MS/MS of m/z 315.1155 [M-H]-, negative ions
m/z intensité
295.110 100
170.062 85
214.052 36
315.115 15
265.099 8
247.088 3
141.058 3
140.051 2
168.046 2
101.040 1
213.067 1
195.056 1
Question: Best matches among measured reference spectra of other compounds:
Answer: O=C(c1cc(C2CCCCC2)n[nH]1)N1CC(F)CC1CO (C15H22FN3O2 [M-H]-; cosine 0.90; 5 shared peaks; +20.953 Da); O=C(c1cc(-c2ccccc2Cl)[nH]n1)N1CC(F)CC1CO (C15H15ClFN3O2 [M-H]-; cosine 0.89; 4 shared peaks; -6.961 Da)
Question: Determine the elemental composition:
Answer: C17H17FN2O3
Question: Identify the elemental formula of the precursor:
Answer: C17H16FN2O3-
Question: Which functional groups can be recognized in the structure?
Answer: amide, alcohol, benzene ring, pyridine, pyrrolidine
Question: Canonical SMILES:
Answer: C1C(F)CN(C(=O)c2ccc(-c3ccccc3)[nH]c2=O)C1CO
Question: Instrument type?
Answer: Bruker timsTOF Pro 2
Question: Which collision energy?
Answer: stepped 20/40/60 eV
Question: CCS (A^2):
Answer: 175.7
